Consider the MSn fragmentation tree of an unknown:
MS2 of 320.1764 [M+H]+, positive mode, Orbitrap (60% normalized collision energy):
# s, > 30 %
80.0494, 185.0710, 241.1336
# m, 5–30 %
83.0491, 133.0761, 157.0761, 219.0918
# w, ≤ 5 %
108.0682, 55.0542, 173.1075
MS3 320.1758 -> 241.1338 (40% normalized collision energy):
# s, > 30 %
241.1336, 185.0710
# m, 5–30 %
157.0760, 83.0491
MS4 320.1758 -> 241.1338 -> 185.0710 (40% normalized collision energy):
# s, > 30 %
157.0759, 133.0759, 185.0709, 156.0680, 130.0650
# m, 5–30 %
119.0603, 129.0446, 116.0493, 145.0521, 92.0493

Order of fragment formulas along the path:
C20H22N3O+ -(C5H5N)-> C15H17N2O+ -(C4H8)-> C11H9N2O+
Candidate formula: C20H21N3O
SMILES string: CC1(C)CC(=O)C2=C(C1)Nc1ccccc1NC2c1ccccn1
